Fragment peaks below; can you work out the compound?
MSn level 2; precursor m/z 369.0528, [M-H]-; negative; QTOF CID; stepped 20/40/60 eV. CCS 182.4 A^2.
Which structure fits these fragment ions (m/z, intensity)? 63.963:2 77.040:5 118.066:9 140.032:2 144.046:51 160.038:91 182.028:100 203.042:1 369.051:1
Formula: C16H13F3N2O3S
Smiles: O=C(Nc1ccc(C(F)(F)F)cc1)NC1CS(=O)(=O)c2ccccc21
